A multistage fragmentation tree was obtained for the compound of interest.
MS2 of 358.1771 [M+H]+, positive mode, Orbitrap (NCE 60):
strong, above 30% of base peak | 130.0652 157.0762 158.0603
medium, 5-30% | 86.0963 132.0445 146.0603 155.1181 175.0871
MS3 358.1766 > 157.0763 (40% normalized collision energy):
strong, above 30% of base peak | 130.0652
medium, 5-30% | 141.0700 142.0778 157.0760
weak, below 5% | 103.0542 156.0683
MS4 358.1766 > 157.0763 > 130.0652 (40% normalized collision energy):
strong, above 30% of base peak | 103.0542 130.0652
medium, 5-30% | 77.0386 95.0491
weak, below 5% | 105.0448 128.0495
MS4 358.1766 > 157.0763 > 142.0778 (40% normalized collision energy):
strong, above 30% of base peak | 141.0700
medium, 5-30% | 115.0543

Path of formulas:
C19H24N3O4+ -(C9H15NO4)-> C10H9N2+ -(CHN)-> C9H8N+
{"formula": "C19H23N3O4", "smiles": "CC(=O)N1c2ccccc2C2(O)CC3C(=O)NC(CC(C)C)C(=O)N3C12", "name": "Protubonine A"}
